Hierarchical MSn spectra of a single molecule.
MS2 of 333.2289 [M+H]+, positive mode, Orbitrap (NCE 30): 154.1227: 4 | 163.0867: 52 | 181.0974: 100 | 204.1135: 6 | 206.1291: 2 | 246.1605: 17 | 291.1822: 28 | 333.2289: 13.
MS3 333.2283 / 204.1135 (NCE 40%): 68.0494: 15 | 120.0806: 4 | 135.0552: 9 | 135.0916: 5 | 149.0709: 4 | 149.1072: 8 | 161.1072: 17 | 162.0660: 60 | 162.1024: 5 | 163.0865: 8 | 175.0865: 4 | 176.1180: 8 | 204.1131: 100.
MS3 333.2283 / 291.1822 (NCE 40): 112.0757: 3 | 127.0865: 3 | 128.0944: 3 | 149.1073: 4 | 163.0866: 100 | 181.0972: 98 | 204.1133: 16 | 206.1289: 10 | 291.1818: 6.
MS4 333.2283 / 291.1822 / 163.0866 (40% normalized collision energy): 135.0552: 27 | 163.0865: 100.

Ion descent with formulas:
C18H29N4O2+, minus C7H15NO gives C11H14N3O+
C18H29N4O2+, minus C3H6 gives C15H23N4O2+, minus C6H12N2O gives C9H11N2O+
Formula: C18H28N4O2
Smiles: CC1CN(C(=O)c2nn(C)c3c2CCCC3)CC1N1CCOCC1
